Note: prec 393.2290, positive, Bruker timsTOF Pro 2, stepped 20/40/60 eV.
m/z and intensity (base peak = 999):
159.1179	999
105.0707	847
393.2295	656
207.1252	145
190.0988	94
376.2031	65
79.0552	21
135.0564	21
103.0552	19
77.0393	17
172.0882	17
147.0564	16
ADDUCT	[M+H]+
NEUTRAL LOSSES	H3N (ammonia) to 376.2031
FORMULA	C23H28N4O2
GROUPS	amide, aniline nitrogen, benzene ring, pyridine, piperazine
SMILES	C1CN(C(=O)C2(c3cccc(C)c3)CCCC2)CCN1c1ncccc1C(N)=O
